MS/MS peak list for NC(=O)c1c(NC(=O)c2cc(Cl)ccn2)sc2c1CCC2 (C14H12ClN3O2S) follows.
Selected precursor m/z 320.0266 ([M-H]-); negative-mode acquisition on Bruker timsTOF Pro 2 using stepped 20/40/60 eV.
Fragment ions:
Intense, > 30 %: [164.0177 [C8H6NOS-] 320.0275 [C14H11ClN3O2S-]]
Moderate, 5–30 %: [111.0275 136.0221 [C7H6NS-] 137.0309 [C7H7NS-] 138.0383 [C7H8NS-]]
Faint, ≤ 5 %: [302.0199]
CCS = 173.3
